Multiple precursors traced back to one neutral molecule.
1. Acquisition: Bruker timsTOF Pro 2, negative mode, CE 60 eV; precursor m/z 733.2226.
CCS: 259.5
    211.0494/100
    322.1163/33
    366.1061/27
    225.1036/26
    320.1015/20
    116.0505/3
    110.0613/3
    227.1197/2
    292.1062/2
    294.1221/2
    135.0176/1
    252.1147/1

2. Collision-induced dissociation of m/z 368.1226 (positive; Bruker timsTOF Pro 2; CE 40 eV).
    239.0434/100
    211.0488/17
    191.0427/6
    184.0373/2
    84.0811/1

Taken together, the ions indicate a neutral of 367.1149 from 733.2226 as [2M-H]-; 367.1153 from 368.1226 as [M+H]+.
Anyone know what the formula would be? C17H16F3N3O3
What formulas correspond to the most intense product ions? from the [M+H]+ precursor, 239.0434 C11H6F3N2O+, 211.0488 C10H6F3N2+
Which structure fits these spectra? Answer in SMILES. O=C(O)C1CCCCN1C(=O)c1ccc(-n2ccc(C(F)(F)F)n2)cc1
